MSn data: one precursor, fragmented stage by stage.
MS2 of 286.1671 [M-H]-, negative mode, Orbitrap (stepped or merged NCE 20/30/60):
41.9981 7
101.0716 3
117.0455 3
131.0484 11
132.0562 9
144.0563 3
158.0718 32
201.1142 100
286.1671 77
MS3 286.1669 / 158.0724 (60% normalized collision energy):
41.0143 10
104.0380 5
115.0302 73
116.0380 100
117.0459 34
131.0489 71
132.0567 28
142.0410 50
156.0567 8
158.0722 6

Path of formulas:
C15H20N5O-, minus C6H12N2O gives C9H8N3-
1. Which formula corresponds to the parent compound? C15H21N5O
2. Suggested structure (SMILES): c1(N2CCN(C(=O)CN(C)C)CC2)cccc2[nH]cnc12
